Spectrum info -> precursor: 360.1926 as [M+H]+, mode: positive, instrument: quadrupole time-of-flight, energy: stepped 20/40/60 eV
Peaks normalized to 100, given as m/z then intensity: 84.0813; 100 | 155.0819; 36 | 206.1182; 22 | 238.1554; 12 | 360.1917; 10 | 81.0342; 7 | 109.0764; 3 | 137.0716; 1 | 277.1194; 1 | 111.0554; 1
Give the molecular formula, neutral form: C19H25N3O4. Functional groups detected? amide, piperidine, furan. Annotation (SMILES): c1(CCC(=O)N2CCCCC2c2nnc(C3CCOCC3)o2)ccco1.
